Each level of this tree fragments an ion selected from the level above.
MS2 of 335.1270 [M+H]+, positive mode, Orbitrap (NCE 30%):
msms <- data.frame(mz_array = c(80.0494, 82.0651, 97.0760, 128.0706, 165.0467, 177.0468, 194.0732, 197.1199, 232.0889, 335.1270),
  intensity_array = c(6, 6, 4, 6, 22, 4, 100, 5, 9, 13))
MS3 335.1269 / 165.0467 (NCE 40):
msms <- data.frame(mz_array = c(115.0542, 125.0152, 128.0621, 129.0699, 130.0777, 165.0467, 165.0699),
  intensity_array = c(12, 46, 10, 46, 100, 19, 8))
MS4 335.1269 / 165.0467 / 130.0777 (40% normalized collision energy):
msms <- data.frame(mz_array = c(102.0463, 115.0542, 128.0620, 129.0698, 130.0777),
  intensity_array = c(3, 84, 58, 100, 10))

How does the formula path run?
C16H20ClN4O2+, minus C6H10N4O2 gives C10H10Cl+, minus Cl gives C10H10+
Formula	C16H19ClN4O2
Smiles	O=C(O)Cn1cc(CCN2CCCC2c2cccc(Cl)c2)nn1
